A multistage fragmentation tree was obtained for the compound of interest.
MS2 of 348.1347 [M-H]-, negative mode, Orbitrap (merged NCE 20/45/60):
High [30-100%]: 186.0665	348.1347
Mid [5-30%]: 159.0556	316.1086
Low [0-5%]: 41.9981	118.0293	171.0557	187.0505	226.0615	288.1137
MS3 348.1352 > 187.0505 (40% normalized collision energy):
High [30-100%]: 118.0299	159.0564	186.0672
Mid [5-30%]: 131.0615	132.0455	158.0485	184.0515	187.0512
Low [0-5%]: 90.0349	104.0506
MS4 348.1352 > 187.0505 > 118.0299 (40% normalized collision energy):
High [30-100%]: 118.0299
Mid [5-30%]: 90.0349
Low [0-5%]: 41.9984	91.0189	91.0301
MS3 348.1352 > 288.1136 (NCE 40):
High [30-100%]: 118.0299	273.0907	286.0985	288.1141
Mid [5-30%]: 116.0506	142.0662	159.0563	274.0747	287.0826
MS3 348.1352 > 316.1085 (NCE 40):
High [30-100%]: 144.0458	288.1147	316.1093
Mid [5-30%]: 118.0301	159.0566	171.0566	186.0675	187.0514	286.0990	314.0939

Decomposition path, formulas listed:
C20H18N3O3- -(C2H4O2)-> C18H14N3O-
C20H18N3O3- -(CH4O)-> C19H14N3O2-
Formula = C20H19N3O3
Smiles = COc1ccccc1CCC(=O)Nc1cnc(-c2cccc(O)c2)nc1
